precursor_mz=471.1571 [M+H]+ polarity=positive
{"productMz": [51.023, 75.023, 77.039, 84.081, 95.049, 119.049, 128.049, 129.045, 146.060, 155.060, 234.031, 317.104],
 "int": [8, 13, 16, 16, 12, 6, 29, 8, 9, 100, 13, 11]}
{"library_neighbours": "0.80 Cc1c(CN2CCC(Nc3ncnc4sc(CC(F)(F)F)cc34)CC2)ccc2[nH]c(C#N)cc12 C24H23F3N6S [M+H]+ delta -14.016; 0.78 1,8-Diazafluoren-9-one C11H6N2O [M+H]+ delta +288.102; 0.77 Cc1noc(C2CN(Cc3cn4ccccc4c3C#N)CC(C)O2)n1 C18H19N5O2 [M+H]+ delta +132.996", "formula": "C23H21F3N6S", "precursor_ion": "C23H22F3N6S+", "fragments": "51.023 C4H3+", "smiles": "N#Cc1cc2cc(CN3CCC(Nc4ncnc5sc(CC(F)(F)F)cc45)CC3)ccc2[nH]1", "instrument": "Orbitrap ID-X, MSn scans merged into one pseudo-MS2", "collision_energy": "merged NCE 20/30/40/60"}
